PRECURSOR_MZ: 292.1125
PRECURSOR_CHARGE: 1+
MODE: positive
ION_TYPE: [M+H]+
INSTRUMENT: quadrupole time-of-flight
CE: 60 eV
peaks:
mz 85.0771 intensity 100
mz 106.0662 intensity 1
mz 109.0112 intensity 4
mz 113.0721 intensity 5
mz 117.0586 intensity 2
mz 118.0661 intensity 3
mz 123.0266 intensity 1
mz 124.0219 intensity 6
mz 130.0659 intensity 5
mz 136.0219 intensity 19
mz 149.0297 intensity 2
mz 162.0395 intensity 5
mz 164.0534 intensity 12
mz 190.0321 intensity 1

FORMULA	C14H17N3O2S
GROUPS	amide; lactam; tertiary amine; thioether; benzene ring; piperazine
NAME	4-[2-(3,4-dihydro-2H-1,4-benzothiazin-4-yl)-2-oxoethyl]piperazin-2-one
SMILES	O=C1CN(CC(=O)N2CCSc3ccccc32)CCN1
